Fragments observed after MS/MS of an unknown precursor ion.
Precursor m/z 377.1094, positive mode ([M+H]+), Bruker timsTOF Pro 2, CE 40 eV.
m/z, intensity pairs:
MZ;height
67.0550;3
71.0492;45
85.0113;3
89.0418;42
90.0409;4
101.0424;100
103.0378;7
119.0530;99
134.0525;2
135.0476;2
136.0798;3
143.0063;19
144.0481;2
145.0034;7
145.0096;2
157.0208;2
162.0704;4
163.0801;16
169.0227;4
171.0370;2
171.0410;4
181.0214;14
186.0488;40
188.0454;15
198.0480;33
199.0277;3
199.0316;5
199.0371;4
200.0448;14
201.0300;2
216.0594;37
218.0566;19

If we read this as [M+H]+, the neutral should be 377.1094 - 1.0073 = 376.1021 Da.
Elemental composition C16H22ClFN2O3S (-0.7 ppm, RDBE 6), picked from 142 formulas within 10 ppm.
So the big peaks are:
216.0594 C10H12ClFNO+, loss of C6H11NO2S
198.0480 C10H10ClFN+, loss of C6H13NO3S
186.0488 C9H10ClFN+, loss of C7H13NO3S
119.0530 C5H11OS+, loss of C11H12ClFN2O2
101.0424 C5H9S+, loss of C11H14ClFN2O3
89.0418 C4H9S+, loss of C12H14ClFN2O3
71.0492 C4H7O+, loss of C12H16ClFN2O2S
Taken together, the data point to CSCC(CCO)NC(=O)NC1CCOC1c1ccc(Cl)c(F)c1 (C16H22ClFN2O3S).
